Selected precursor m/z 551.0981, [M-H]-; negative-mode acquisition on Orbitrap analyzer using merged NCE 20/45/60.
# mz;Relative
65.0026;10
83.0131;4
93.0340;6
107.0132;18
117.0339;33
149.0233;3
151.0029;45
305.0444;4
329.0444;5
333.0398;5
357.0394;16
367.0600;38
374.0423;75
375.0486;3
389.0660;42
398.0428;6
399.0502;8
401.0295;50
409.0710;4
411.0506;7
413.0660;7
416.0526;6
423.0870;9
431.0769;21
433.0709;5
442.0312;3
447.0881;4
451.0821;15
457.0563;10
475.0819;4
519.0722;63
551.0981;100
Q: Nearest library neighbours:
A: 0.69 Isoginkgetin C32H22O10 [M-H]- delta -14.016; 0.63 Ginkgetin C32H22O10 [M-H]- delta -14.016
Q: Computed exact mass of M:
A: 552.1056
Q: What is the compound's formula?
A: C31H20O10
Q: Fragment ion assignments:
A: 519.0722 C30H15O9-, 431.0769 C24H15O8-, 357.0394 C21H9O6-, 151.0029 C7H3O4-, 117.0339 C8H5O-
Q: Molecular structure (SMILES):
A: COc1ccc(-c2cc(=O)c3c(O)cc(O)cc3o2)cc1-c1c(O)cc(O)c2c(=O)cc(-c3ccc(O)cc3)oc12
Q: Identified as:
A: Bilobetin
Q: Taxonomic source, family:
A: Ginkgoaceae
